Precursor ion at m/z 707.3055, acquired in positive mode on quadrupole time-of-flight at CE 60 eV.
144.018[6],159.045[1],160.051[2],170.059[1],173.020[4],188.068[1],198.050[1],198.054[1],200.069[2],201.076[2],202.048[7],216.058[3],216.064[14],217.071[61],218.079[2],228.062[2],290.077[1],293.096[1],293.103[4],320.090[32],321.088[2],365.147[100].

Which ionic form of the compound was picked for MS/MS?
[2M+Na]+
Molecular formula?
C19H22N2O4
Putative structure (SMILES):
COc1cccc(C(=O)N(C)C)c1OCC(=O)Nc1ccc(C)cc1
